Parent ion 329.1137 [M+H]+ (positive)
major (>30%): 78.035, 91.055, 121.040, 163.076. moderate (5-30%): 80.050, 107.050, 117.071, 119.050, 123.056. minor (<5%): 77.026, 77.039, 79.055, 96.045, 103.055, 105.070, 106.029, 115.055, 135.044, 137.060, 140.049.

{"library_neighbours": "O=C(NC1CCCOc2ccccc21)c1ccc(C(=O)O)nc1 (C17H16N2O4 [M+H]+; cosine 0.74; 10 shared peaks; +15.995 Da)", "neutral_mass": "328.1059", "formula": "C17H16N2O5", "precursor_ion": "C17H17N2O5+", "smiles": "c1cc(C(=O)NC(C)c2ccc3c(c2)OCCO3)cnc1C(=O)O", "instrument": "Bruker timsTOF Pro 2", "collision_energy": "60 eV", "ccs": "185.7"}
